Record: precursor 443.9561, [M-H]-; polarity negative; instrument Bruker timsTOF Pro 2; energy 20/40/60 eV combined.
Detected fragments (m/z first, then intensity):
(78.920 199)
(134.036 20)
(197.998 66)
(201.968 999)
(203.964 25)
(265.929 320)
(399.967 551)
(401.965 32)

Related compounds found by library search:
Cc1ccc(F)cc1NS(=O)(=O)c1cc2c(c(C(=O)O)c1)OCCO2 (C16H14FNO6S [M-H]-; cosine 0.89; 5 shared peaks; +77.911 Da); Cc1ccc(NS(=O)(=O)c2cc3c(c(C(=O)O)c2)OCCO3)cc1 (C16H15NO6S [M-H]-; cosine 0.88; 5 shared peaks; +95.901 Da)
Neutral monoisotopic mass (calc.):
444.9631
Molecular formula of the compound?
C16H13BrFNO6S
What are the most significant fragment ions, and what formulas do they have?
399.967 C15H12BrFNO4S-, 265.929 C7H6BrFNO2S-, 201.968 C7H6BrFN-
Class-specific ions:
78.920 = bromide
What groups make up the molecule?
carboxylic acid, aniline nitrogen, sulfonamide, benzene ring, aryl fluoride, aryl bromide
SMILES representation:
CN(c1ccc(Br)cc1F)S(=O)(=O)c1cc2c(c(C(=O)O)c1)OCCO2
